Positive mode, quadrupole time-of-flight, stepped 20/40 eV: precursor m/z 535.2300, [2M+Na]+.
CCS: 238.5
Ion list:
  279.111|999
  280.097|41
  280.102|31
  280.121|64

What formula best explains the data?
C15H16N2O2
